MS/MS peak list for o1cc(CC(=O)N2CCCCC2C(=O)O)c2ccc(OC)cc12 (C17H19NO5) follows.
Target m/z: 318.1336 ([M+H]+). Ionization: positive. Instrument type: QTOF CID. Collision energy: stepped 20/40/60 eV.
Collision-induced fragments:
77.039 0.04 | 79.055 0.02 | 84.081 0.65 | 90.046 0.05 | 103.055 0.05 |
118.042 0.11 | 128.070 0.05 | 130.087 0.93 | 133.066 0.19 | 146.037 0.07 |
161.060 1.00 | 272.129 0.32 | 300.123 0.03 | 318.135 0.25
Collision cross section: 174.3
